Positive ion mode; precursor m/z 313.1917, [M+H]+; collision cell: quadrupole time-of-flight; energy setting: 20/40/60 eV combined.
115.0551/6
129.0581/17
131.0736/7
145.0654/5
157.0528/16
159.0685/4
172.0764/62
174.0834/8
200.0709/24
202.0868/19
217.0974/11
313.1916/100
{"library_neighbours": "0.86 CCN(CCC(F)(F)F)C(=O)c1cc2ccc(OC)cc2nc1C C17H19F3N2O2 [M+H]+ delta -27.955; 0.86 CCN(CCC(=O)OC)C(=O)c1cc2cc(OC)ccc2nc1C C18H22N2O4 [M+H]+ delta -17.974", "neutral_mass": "312.1838", "formula": "C19H24N2O2", "smiles": "COc1ccc2nc(C)c(C(=O)NC3CCC(C)CC3)cc2c1", "name": "6-methoxy-2-methyl-N-(4-methylcyclohexyl)quinoline-3-carboxamide"}
